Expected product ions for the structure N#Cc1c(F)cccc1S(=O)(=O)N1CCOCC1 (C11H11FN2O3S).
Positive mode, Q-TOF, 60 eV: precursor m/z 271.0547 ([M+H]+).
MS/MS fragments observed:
86.0606	999	C4H8NO+
95.0295	189	C6H4F+
100.0186	428	C7H2N+
107.0293	459
108.0251	165
109.0454	188	C7H6F+
115.0549	150
148.0294	130
